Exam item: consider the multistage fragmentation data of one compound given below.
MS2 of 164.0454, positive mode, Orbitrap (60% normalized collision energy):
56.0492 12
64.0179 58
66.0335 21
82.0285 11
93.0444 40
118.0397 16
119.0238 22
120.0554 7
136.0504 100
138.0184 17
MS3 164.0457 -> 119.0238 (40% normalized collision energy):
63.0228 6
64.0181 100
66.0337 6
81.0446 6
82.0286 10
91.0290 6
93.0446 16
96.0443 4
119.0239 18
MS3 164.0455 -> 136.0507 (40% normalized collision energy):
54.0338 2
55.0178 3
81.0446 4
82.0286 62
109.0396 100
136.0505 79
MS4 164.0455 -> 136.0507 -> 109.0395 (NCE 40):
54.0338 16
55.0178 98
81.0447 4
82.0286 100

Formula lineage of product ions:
C7H6N3O2+ -(CH3NO)-> C6H3N2O+
C7H6N3O2+ -(CO)-> C6H6N3O+ -(CHN)-> C5H5N2O+
ADDUCT	[M+H]+
FORMULA	C7H5N3O2
SMILES	O=C(O)c1ccc2nncn2c1
